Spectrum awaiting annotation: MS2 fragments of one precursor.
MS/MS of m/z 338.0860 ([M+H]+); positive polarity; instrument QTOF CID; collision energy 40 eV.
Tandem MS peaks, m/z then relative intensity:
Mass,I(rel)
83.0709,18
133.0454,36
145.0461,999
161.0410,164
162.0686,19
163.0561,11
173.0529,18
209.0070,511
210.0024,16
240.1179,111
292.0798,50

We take [M+H]+, so the intact neutral weighs 338.0860 - 1.0073 = 337.0787 Da.
There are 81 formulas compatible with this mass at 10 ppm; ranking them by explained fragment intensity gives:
C16H16FNO4S +0.9 ppm, 99%
C9H16FN7O2S2 -1.1 ppm, 99%
C8H20FN3O6S2 +2.9 ppm, 96%
C16H16FNO4S or C9H16FN7O2S2? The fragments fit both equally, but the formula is C16H16FNO4S (+0.9 ppm, RDBE 9).
Peak-by-peak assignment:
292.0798 C15H15FNO2S+, loss of formic acid (or H2O + CO) (CH2O2)
209.0070 C10H6FO2S+, loss of C6H11NO2
145.0461 C10H6F+, loss of C6H11NO4S
Matched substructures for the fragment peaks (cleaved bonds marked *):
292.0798 *C1CCCN(S(=O)(=O)c2ccc3ccccc3c2F)C1
209.0070 *S(=O)(=O)c1ccc2ccccc2c1F
145.0461 *c1ccc2ccccc2c1F
Everything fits 1-[(1-fluoronaphthalen-2-yl)sulfonyl]piperidine-3-carboxylic acid, C16H16FNO4S, SMILES O=C(O)C1CCCN(S(=O)(=O)c2ccc3ccccc3c2F)C1.
